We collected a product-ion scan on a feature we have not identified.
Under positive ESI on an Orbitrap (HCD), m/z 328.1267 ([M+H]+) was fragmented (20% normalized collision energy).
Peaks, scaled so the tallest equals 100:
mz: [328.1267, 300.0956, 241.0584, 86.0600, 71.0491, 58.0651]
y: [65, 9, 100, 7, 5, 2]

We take [M+H]+, so the intact neutral weighs 328.1267 - 1.0073 = 327.1194 Da.
Accurate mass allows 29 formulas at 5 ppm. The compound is C15H16F3N3O2 (-0.1 ppm, 8 rings plus double bonds).
Given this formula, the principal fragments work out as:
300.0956 C13H13F3N3O2+, loss of ethylene (C2H4)
241.0584 C11H8F3N2O+, loss of C4H9NO
86.0600 C4H8NO+, loss of C11H9F3N2O
71.0491 C4H7O+, loss of C11H10F3N3O
Matched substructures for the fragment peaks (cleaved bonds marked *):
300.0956 *OCC(*)NCc1cccc(-c2nc(CC(F)(F)F)no2)c1
241.0584 *Cc1cccc(-c2nc(CC(F)(F)F)no2)c1
86.0600 *NC1CCOC1
71.0491 *C1CCOC1
Best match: FC(F)(F)Cc1noc(-c2cccc(CNC3CCOC3)c2)n1 [C15H16F3N3O2]
